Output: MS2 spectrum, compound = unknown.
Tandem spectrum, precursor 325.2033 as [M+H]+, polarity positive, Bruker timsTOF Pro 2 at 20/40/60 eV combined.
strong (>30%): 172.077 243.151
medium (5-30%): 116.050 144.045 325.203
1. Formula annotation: C19H24N4O
2. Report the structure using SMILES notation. CCn1cc(C(=O)NCC(C)Cn2ccnc2C)c2ccccc21
